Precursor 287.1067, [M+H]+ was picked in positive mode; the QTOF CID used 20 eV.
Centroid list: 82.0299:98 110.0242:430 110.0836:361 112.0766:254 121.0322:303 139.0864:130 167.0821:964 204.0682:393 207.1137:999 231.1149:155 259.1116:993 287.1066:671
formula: C12H18N2O4S
precursor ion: C12H19N2O4S+
fragments: 259.1116 C11H19N2O3S+; 207.1137 C11H15N2O2+; 204.0682 C8H14NO3S+; 167.0821 C8H11N2O2+; 121.0322 C4H9O2S+; 112.0766 C6H10NO+; 110.0836 C6H10N2+; 110.0242 C5H4NO2+
name: N-cyclopropyl-N-(1-methanesulfonylpropan-2-yl)-3-methyl-1,2-oxazole-5-carboxamide
smiles: Cc1cc(C(=O)N(C(C)CS(C)(=O)=O)C2CC2)on1
